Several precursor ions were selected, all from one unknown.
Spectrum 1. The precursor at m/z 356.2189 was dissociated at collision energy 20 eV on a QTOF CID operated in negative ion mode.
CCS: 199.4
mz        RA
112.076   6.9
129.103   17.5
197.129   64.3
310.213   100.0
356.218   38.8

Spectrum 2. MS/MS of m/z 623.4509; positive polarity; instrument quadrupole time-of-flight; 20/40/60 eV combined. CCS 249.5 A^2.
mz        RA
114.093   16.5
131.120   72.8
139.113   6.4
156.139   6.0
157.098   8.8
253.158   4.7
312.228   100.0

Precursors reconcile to 311.2207 from 356.2189 as [M+HCOO]-; 311.2218 from 623.4509 as [2M+H]+.
Q: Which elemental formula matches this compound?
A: C16H29N3O3
Q: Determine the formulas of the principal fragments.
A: from the [M+HCOO]- precursor, 310.213 C16H28N3O3-, 197.129 C10H17N2O2-, 129.103 C6H13N2O-, 112.076 C6H10NO-
Q: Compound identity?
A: 3-[({8-oxaspiro[4.5]decan-1-yl}carbamoyl)amino]-N-propylpropanamide
Q: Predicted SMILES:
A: CCCNC(=O)CCNC(=O)NC1CCCC12CCOCC2
